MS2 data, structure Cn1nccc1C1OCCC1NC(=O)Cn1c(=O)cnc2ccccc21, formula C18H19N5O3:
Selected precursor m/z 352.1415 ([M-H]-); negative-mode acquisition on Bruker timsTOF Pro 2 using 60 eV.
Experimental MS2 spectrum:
77.0397 (17);
102.0347 (53) "C7H4N-";
104.0508 (9) "C7H6N-";
116.0372 (5);
116.0501 (5) "C8H6N-";
117.0460 (56) "C7H5N2-";
127.0295 (5) "C8H3N2-";
129.0449 (63) "C8H5N2-";
130.0527 (40);
131.0611 (100) "C8H7N2-";
145.0402 (69) "C8H5N2O-";
159.0549 (8) "C9H7N2O-"
Collision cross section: 180.3
